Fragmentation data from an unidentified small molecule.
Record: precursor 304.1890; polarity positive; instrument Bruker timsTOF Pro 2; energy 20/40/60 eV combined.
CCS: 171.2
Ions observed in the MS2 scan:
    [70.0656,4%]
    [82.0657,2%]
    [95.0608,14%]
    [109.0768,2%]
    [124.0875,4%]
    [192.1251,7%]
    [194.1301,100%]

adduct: [M+H]+
formula: C14H21N7O
smiles: CC(C)c1nc(C2CCCN2Cc2nnnn2C2CC2)no1
